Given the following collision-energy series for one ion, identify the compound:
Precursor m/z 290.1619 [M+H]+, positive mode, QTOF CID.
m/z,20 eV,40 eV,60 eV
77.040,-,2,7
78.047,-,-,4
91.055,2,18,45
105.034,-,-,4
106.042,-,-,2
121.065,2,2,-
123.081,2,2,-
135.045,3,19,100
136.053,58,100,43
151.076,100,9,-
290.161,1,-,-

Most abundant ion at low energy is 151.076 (C9H11O2+); at high energy it is 135.045 (C8H7O2+).
Fragments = 151.076 C9H11O2+, 135.045 C8H7O2+, 91.055 C7H7+
Formula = C14H19N5O2
Name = N-cyclopropyl-1-[(2,3-dimethoxyphenyl)methyl]-N-methyl-1H-1,2,3,4-tetrazol-5-amine
Smiles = COc1c(Cn2nnnc2N(C)C2CC2)cccc1OC
